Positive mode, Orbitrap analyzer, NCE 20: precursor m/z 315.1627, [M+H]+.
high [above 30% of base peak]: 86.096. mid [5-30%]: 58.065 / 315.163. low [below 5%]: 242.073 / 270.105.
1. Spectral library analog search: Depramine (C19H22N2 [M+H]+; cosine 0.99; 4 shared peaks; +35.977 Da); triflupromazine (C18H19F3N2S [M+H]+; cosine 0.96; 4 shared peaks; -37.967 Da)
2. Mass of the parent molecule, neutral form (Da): 314.1550
3. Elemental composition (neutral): C19H23ClN2
4. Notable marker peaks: 58.065 = dimethyliminium
5. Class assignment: Benzazepines / Dibenzazepines
6. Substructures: tertiary amine; aniline nitrogen; benzene ring; aryl chloride
7. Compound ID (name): clomipramine
8. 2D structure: CN(C)CCCN1c2ccccc2CCc2ccc(Cl)cc21
